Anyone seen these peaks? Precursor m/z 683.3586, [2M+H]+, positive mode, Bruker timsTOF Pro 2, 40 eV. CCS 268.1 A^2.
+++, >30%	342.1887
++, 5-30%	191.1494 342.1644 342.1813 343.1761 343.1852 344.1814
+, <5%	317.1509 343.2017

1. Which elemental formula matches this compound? C16H27N3O3S
2. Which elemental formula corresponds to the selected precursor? C32H55N6O6S2+
